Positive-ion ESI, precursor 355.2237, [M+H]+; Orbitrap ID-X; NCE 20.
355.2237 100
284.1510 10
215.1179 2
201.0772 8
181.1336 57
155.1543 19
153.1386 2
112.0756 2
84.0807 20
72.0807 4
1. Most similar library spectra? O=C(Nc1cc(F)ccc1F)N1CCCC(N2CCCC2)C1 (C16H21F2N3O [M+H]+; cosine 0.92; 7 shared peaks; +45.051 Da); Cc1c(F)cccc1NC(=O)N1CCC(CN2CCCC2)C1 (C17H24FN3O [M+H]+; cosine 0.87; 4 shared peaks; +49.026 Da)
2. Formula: C19H26N6O
3. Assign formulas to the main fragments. 284.1510 C15H18N5O+; 201.0772 C10H9N4O+; 181.1336 C10H17N2O+; 155.1543 C9H19N2+; 84.0807 C5H10N+
4. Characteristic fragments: 84.0807 = tetrahydropyridinium (piperidine type)
5. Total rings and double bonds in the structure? 10
6. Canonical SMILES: O=C(Nc1cccc(Cn2cncn2)c1)N1CCCC(N2CCCC2)C1
